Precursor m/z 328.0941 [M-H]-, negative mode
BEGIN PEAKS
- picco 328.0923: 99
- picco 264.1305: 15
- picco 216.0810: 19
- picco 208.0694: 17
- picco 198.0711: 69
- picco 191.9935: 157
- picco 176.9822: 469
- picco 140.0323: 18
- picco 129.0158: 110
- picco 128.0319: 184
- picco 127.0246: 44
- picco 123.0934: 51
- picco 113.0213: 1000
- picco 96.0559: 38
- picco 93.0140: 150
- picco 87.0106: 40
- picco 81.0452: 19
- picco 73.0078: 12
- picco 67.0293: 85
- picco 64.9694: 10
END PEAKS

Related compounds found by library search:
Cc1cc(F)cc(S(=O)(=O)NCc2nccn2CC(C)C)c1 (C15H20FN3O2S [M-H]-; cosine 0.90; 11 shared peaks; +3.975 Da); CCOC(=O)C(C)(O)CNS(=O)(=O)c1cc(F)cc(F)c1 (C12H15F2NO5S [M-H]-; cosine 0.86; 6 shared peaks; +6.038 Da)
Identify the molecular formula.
C14H17F2N3O2S
Peak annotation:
191.9935 C6H4F2NO2S-, 176.9822 C6H3F2O2S-, 113.0213 C6H3F2-, 93.0140 C6H2F-, 67.0293 C3H3N2-
Structure, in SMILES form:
CC(C)Cn1ccnc1CNS(=O)(=O)c1cc(F)cc(F)c1
Instrument:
Bruker timsTOF Pro 2
Which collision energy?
40 eV
CCS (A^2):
170.7
